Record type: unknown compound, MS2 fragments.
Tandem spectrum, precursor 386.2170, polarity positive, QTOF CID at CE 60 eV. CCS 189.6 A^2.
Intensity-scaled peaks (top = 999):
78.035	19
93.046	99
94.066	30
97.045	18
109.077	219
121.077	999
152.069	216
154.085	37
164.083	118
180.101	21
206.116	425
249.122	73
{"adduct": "[M+H]+", "neutral_mass": "385.2089", "formula": "C18H26F3N5O", "rdbe": "7", "smiles": "Cc1cncc(CCNC(=O)NC2CC(N3CCC(C(F)(F)F)CC3)C2)n1"}
